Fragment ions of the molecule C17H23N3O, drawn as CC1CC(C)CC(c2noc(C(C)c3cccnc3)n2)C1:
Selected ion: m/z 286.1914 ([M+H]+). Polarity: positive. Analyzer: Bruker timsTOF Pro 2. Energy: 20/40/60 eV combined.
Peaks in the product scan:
77.039 : 4%, 78.034 : 6%, 79.042 : 5%, 79.054 : 3%, 106.065 : 100%, 108.079 : 4%, 119.086 : 2%, 134.060 : 7%, 153.139 : 4%, 176.082 : 28%, 179.118 : 3%, 286.192 : 38%
